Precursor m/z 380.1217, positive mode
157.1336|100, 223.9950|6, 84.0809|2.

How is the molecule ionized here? [M+H]+
Which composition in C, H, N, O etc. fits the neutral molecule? C16H21N5O2S2
Ion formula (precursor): C16H22N5O2S2+
RDBE: 9
Give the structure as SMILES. CC(=O)N(C)C1CCN(C(=O)Nc2nc(-c3sccc3C)ns2)CC1
Which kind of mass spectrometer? Orbitrap ID-X
Collision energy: NCE 15
